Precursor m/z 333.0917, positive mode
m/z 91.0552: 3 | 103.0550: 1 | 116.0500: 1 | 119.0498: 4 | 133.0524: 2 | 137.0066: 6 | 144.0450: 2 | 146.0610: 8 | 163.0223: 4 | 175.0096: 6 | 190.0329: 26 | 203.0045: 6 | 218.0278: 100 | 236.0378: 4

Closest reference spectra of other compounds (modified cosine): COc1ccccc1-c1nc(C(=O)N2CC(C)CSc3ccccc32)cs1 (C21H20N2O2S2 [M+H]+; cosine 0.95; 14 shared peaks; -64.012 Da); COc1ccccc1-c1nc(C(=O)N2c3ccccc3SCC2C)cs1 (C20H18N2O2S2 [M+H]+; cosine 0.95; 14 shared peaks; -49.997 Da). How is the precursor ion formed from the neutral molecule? [M+H]+. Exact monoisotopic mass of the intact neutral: 332.0831. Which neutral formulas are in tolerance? C15H14FN4O2P (+1.8 ppm), C16H16N2O4S (+4.1 ppm), C13H20ClF3O2S (+5.9 ppm); 88 CHNOPSFCl formulas within 10 ppm. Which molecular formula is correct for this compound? C16H16N2O4S. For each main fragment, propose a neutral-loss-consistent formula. 218.0278 C11H8NO2S+, 203.0045 C10H5NO2S+, 190.0329 C10H8NOS+, 175.0096 C9H5NOS+. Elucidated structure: COc1ccccc1-c1nc(C(=O)N2CCC(C(=O)O)C2)cs1. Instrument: Bruker timsTOF Pro 2. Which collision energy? 40 eV.
